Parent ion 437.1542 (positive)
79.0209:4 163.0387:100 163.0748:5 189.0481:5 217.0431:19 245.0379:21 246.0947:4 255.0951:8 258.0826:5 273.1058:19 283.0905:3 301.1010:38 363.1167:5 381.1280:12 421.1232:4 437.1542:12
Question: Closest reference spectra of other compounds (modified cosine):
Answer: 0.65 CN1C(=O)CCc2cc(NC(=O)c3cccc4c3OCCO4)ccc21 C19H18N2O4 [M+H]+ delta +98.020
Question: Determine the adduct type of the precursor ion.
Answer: [M+H]+
Question: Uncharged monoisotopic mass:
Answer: 436.1457
Question: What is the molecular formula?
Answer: C24H24N2O4S
Question: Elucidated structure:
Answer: CCc1c2c(nc3sc(C(=O)c4ccc5c(c4)OCCO5)c(N)c13)CC(C)(C)CC2=O
Question: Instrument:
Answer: Orbitrap ID-X
Question: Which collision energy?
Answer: NCE 60
